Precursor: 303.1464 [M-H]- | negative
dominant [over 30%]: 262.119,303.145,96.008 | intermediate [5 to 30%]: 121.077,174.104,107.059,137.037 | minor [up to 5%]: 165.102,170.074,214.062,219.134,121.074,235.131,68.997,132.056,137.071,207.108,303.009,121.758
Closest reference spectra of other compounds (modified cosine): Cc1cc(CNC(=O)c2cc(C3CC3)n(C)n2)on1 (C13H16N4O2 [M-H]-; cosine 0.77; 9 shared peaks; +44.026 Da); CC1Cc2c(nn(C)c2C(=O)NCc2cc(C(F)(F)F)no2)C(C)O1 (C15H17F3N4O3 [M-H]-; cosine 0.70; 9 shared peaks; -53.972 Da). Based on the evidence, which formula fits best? C15H20N4O3. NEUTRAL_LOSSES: C2H3N (acetonitrile) to 262.119. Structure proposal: Cc1cc(CNC(=O)c2c3c(nn2C)C(C)OC(C)C3)on1. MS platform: Bruker timsTOF Pro 2. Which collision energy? 20/40/60 eV combined. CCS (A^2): 186.9.
